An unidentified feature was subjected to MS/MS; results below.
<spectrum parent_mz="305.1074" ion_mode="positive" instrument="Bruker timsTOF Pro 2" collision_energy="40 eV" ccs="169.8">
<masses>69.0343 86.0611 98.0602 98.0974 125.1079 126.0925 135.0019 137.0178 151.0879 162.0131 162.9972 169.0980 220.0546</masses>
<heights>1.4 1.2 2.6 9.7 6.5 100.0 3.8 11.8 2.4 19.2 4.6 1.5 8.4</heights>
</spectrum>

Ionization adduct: [M+H]+. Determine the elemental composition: C14H16N4O2S. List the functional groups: amide; lactam; pyridine; thiazole. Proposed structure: CC(CN1CCCC1=O)NC(=O)c1nc2cccnc2s1.
